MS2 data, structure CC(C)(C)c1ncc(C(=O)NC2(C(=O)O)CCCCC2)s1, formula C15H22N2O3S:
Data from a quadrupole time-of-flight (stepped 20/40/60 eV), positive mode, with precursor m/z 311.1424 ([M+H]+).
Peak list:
Abundant [above 30% of base peak]: 311.1431 265.1377 86.0061 | Less abundant [5-30%]: 142.0693 185.0751 127.0457 112.0219 170.0529 126.0377 | Low abundance [below 5%]: 129.0124 182.0638
Collision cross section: 180.7
